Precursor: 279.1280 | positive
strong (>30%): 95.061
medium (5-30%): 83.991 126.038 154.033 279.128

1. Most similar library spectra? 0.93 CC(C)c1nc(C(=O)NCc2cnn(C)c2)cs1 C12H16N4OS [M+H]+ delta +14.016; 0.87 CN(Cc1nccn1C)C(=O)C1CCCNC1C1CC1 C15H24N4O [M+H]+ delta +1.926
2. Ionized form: [M+H]+
3. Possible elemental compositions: C7H17F3N4O4 (+1.9 ppm), C13H18N4OS (+2.1 ppm), C8H13F3N8 (-2.9 ppm), C12H22O5S (+6.9 ppm), C15H16F2N2O (-8.4 ppm); 21 CHNOPSFCl formulas within 10 ppm
4. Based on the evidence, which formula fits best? C13H18N4OS
5. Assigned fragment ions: 154.033 C7H8NOS+; 126.038 C6H8NS+; 95.061 C5H7N2+; 83.991 C3H2NS+
6. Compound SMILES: CC(C)c1ncc(C(=O)N(C)Cc2nccn2C)s1
7. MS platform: Bruker timsTOF Pro 2
8. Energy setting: 20/40/60 eV combined
9. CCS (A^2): 169.5
